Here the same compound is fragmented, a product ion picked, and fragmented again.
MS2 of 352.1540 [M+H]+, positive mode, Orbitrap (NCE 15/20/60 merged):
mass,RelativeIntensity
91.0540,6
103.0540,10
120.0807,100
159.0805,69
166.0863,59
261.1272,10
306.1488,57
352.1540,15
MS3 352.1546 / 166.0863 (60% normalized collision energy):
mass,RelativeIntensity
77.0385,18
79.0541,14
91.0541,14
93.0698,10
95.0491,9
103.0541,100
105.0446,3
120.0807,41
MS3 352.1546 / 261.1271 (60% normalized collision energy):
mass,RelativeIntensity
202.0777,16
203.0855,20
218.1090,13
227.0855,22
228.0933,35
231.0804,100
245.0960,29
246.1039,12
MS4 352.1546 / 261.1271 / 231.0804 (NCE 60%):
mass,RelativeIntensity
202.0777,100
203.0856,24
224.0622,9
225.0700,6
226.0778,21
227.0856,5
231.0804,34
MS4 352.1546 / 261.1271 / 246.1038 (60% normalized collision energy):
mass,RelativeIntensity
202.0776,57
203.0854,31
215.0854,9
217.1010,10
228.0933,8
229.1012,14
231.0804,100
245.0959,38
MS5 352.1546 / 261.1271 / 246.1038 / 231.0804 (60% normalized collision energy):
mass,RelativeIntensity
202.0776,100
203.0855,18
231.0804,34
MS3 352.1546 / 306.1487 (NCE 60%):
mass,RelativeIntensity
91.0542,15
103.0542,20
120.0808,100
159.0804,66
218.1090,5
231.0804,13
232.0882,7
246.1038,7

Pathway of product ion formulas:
C21H22NO4+, minus C12H10O2 gives C9H12NO2+
C21H22NO4+, minus CH2O2 gives C20H20NO2+
1. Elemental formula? C21H21NO4
2. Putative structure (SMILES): Cc1cc2occ(CC(=O)NC(Cc3ccccc3)C(=O)O)c2cc1C
